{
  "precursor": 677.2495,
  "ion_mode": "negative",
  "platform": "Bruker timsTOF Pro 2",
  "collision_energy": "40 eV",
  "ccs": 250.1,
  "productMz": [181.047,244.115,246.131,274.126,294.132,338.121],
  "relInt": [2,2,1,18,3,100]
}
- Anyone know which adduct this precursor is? [2M-H]-
- Formula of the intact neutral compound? C17H19F2NO4
- Major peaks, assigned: 338.121 C17H18F2NO4-
- Give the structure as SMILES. O=C(O)CN(C(=O)C1CC1c1ccc(F)cc1F)C1CCOCC1
